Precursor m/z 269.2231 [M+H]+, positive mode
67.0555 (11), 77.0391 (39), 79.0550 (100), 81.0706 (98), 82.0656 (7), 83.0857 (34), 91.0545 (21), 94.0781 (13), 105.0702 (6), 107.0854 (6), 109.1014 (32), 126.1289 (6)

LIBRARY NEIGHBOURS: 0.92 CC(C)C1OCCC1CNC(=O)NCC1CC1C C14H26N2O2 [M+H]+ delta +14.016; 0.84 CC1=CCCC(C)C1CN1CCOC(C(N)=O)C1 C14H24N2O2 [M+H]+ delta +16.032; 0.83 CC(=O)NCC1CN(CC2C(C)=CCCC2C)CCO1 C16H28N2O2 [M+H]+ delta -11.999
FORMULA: C15H28N2O2
FRAGMENTS: 109.1014 C8H13+, 83.0857 C6H11+, 81.0706 C6H9+, 79.0550 C6H7+, 77.0391 C6H5+
RDBE: 3
SMILES: CCC(CC=C)NC(=O)NCC1CCOC1C(C)C
INSTRUMENT: Bruker timsTOF Pro 2
COLLISION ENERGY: 60 eV
CCS: 166.3
